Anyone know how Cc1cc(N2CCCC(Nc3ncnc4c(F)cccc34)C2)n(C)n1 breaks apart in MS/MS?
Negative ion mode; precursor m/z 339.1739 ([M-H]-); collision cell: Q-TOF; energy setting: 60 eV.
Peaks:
Peak m/z | norm. int.
:-: | :-:
95.049 | 0.08
110.073 | 0.06
115.030 | 0.13
142.041 | 1.00
160.032 | 0.08
161.052 | 0.26
162.048 | 0.19
175.069 | 0.04
186.046 | 0.03
214.077 | 0.02
Collision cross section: 185.8
